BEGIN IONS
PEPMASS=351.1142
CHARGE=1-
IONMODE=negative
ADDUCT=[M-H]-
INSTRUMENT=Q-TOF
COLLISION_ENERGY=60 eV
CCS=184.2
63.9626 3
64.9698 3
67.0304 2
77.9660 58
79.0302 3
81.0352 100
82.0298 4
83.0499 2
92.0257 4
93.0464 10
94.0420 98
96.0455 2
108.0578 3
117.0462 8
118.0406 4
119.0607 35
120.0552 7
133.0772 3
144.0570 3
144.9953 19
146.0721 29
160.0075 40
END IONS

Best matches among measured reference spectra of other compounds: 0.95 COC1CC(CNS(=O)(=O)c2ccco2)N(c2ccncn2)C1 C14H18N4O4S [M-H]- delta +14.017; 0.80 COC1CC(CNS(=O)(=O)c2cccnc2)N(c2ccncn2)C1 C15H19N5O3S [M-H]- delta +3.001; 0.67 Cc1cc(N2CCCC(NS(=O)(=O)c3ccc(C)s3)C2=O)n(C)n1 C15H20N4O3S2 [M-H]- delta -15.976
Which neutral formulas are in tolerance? C15H20N4O4S (+2.7 ppm), C14H22ClFN2O5 (+3.8 ppm), C15H21ClN6S (-6.3 ppm), C11H24Cl2F2N4O2 (-8.4 ppm), C12H22Cl2N6O2 (+9.5 ppm); 88 CHNOPSFCl formulas within 10 ppm
Which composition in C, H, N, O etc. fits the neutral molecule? C15H20N4O4S
Which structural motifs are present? methoxy; sulfonamide; pyrrolidine; furan; pyrimidine
2D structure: COC1CC(CNS(=O)(=O)c2ccc(C)o2)N(c2ccncn2)C1
